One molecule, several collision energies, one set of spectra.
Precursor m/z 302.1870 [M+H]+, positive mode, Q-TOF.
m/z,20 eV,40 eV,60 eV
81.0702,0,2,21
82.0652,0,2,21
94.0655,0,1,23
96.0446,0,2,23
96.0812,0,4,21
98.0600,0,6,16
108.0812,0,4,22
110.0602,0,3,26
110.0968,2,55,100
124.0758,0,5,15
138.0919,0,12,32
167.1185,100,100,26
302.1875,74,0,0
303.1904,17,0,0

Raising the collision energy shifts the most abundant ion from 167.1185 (C9H15N2O+) to 110.0968 (C7H12N+).
{"fragments": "167.1185 C9H15N2O+; 138.0919 C8H12NO+; 124.0758 C7H10NO+; 110.0968 C7H12N+; 110.0602 C6H8NO+; 108.0812 C7H10N+; 98.0600 C5H8NO+; 96.0812 C6H10N+", "formula": "C17H23N3O2", "name": "2-[(4aR,7aS)-6-methyl-5-oxo-octahydro-1H-pyrrolo[3,4-b]pyridin-1-yl]-N-methyl-N-phenylacetamide", "smiles": "CN1CC2C(CCCN2CC(=O)N(C)c2ccccc2)C1=O"}
